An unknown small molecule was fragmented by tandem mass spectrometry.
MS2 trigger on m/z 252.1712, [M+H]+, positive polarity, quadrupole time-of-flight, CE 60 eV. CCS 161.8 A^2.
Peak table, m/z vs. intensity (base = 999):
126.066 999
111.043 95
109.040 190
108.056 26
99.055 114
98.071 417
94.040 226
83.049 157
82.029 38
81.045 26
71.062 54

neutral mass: 251.1634
precursor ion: C13H22N3O2+
fragments: 126.066 C5H8N3O+, 109.040 C5H5N2O+, 98.071 C4H8N3+, 94.040 C4H4N3+, 83.049 C5H7O+
formula: C13H21N3O2
rdbe: 5
groups: amide
smiles: c1cn(C)c(=O)c(NC(=O)C(CCC)CCC)n1
